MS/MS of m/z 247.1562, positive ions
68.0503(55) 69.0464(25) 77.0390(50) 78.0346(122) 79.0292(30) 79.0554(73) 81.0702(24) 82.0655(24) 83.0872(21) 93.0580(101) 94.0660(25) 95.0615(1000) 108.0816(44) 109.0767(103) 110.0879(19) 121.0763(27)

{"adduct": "[M+H]+", "candidate_formulas": "C13H18N4O (+3.5 ppm), C12H23ClN2O (-3.9 ppm), C8H18F4N4 (+8.8 ppm), C12H22O5 (+8.9 ppm); 7 CHNOPSFCl formulas within 10 ppm", "formula": "C13H18N4O", "precursor_ion": "C13H19N4O+", "smiles": "Cc1ccn(Cc2nc(C(C)C3(C)CC3)no2)n1", "name": "5-[(3-methyl-1H-pyrazol-1-yl)methyl]-3-[1-(1-methylcyclopropyl)ethyl]-1,2,4-oxadiazole", "instrument": "Bruker timsTOF Pro 2", "collision_energy": "60 eV"}
